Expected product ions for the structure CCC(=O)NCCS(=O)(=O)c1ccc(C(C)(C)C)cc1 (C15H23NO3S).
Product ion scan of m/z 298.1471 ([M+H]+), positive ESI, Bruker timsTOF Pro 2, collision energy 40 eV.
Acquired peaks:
strong (>30%): 133.1016 197.0640 242.1215
medium (5-30%): 91.0546 100.0763 105.0703 108.0116 151.1125 181.0690 213.0950 225.0958
weak (<5%): 166.0456
